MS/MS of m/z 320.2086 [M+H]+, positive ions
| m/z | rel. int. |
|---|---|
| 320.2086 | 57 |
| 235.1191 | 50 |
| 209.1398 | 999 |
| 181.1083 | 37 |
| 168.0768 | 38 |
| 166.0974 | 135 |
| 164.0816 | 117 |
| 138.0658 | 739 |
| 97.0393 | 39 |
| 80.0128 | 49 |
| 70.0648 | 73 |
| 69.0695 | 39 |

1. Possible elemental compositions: C16H25N5O2 (+1.6 ppm), C13H26FN5O3 (-2.0 ppm), C16H33NOS2 (+3.0 ppm), C14H30N3O3P (-3.6 ppm), C15H30ClN3O2 (-4.2 ppm); 6 CHNOPSFCl formulas within 5 ppm
2. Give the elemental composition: C16H25N5O2
3. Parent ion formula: C16H26N5O2+
4. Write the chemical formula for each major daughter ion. 209.1398 C10H17N4O+; 166.0974 C8H12N3O+; 138.0658 C6H8N3O+
5. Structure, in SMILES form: CCOc1ccc(N2CCN(C(=O)NC3CCCC3)CC2)nn1
6. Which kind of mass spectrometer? Orbitrap ID-X
7. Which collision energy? merged NCE 20/30/60
